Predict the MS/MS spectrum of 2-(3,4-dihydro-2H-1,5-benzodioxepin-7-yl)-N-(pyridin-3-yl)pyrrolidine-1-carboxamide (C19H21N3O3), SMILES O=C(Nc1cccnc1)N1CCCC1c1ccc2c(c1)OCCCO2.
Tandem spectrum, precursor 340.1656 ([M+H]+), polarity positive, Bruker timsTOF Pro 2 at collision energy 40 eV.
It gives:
strong (>30%): 121.0400 203.1071
medium (5-30%): 117.0702 145.0654 175.0758
weak (<5%): 162.0678 177.0552 218.1181
CCS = 184.9
